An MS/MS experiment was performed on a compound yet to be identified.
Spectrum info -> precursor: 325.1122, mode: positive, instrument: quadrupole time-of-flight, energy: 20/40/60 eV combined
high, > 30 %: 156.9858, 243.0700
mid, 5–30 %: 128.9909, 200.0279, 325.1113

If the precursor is [M+H]+, then M = 325.1122 - 1.0073 = 324.1049 Da.
Of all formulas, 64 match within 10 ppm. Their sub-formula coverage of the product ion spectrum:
C12H19F2N2O4P -0.4 ppm, 100%
C11H15F3N4O4 +1.2 ppm, 100%
C16H18ClFN2O2 +2.6 ppm, 100%
C11H19Cl2FN6 +5.2 ppm, 100%
C10H13FN10S +6.1 ppm, 100%
Peak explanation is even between C16H18ClFN2O2 and C11H15F3N4O4. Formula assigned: C16H18ClFN2O2 (+2.6 ppm, RDBE 8).
Assigned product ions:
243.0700 C11H13ClFN2O+, loss of C5H6O
200.0279 C9H8ClFNO+, loss of C7H11NO
156.9858 C7H3ClFO+, loss of C9H16N2O
128.9909 C6H3ClF+, loss of C10H16N2O2
Best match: 1-(4-chloro-2-fluorobenzoyl)-4-cyclobutanecarbonylpiperazine (C16H18ClFN2O2), SMILES O=C(c1ccc(Cl)cc1F)N1CCN(C(=O)C2CCC2)CC1
